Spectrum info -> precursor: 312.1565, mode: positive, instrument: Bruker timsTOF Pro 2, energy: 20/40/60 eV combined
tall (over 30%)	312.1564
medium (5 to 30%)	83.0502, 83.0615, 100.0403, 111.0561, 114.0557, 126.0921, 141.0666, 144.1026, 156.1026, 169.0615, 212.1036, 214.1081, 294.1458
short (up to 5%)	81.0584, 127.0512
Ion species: [M+H]+
Formula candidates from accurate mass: C7H18F5N7O (-0.2 ppm), C13H27FNO2PS (+2.6 ppm), C14H21N3O5 (+3.5 ppm), C19H21NO3 (-9.4 ppm); 29 CHNOPSFCl formulas within 10 ppm
Give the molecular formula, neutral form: C14H21N3O5
Parent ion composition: C14H22N3O5+
Give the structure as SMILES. C1CC2C(CO1)OCCN2C(=O)COCc1nc(CC)no1
